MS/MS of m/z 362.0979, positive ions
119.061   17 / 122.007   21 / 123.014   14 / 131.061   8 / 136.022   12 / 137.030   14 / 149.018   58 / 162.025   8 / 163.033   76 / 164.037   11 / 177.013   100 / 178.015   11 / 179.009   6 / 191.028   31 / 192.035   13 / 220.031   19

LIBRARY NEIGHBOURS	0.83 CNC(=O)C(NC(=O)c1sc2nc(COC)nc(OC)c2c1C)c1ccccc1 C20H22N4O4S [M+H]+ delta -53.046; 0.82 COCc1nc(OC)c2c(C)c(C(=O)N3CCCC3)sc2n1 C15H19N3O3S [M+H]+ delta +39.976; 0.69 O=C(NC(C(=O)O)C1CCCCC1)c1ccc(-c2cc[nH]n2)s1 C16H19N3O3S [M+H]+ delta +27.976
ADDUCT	[M+H]+
CANDIDATE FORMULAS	C14H17F2N3O4S (-0.4 ppm), C13H15F3N5O2P (-2.6 ppm), C17H16FN3O3S (+2.7 ppm), C13H20F4NO2PS (+4.9 ppm), C12H17ClFN7OS (+5.1 ppm); 109 CHNOPSFCl formulas within 10 ppm
FORMULA	C17H16FN3O3S
FRAGMENTS	162.025 C8H6N2S+
SMILES	COCc1nc(OC)c2c(C)c(C(=O)Nc3ccc(F)cc3)sc2n1
NAME	N-(4-fluorophenyl)-4-methoxy-2-(methoxymethyl)-5-methylthieno[2,3-d]pyrimidine-6-carboxamide
INSTRUMENT	Bruker timsTOF Pro 2
COLLISION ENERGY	60 eV
CCS	187.4
